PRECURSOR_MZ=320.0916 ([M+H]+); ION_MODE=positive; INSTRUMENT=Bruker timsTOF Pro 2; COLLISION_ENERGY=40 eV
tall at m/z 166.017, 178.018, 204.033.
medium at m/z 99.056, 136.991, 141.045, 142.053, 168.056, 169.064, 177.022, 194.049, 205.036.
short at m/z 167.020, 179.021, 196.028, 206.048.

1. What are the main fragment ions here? 204.033 C10H7ClN3+, 178.018 C8H5ClN3+, 177.022 C9H6ClN2+, 168.056 C10H6N3+, 166.017 C7H5ClN3+
2. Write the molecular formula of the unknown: C14H14ClN5O2
3. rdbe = 10
4. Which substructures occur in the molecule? alcohol; aniline nitrogen; nitrile; pyridine; pyrrolidine; pyrazole; aryl chloride
5. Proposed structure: Cn1cc(OC2CN(c3ncc(C#N)cc3Cl)CC2O)cn1
6. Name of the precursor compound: 5-chloro-6-[(3R,4R)-3-hydroxy-4-[(1-methyl-1H-pyrazol-4-yl)oxy]pyrrolidin-1-yl]pyridine-3-carbonitrile
